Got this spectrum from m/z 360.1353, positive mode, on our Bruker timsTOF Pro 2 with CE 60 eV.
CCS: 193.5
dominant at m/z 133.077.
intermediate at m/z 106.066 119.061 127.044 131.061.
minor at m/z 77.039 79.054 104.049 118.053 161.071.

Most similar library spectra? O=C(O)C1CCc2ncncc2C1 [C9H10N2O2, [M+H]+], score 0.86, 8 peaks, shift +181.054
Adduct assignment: [M+H]+
From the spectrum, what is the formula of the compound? C18H18FN3O4
Which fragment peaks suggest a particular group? 77.039 = phenyl
Structure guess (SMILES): CC(Oc1ccc(NC(=O)C2CCc3ncncc3C2)cc1F)C(=O)O
